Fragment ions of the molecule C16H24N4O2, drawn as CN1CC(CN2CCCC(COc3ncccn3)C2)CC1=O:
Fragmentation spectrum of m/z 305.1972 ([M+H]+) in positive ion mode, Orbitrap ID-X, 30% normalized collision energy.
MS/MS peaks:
Large	58.0648 112.1116 209.1647
Small	305.1976
